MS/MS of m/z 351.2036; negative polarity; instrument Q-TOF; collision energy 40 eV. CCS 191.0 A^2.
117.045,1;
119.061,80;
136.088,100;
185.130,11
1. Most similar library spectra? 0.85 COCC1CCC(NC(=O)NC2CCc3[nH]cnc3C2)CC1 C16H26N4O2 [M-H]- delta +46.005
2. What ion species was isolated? [M+HCOO]-
3. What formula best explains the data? C16H26N4O2
4. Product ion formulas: 185.130 C9H17N2O2-; 136.088 C7H10N3-; 119.061 C7H7N2-
5. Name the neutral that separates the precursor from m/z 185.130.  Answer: C8H10N2O2
6. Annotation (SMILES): C1(COC)CCC(NC(=O)NC2CCCc3cn[nH]c32)CC1
7. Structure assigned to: 1-[4-(methoxymethyl)cyclohexyl]-3-(4,5,6,7-tetrahydro-1H-indazol-7-yl)urea
